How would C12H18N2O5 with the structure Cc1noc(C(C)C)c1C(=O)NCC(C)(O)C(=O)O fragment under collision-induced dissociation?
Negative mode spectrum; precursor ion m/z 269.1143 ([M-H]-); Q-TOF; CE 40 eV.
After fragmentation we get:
> 30 % | 124.0769 [C7H10NO-], 98.0248 [C4H4NO2-], 167.0821 [C8H11N2O2-]
5–30 % | 179.0821 [C9H11N2O2-], 110.0608 [C6H8NO-], 223.1085 [C11H15N2O3-], 70.0297 [C3H4NO-], 181.0985 [C9H13N2O2-], 118.0509 [C4H8NO3-], 166.0733, 111.0466, 83.0493, 108.0441, 97.0659, 208.0888 [C10H12N2O3-], 82.0301 [C4H4NO-]
≤ 5 % | 109.0554 [C6H7NO-], 152.0742 [C8H10NO2-], 106.0662 [C7H8N-], 95.0019 [C4HNO2-]
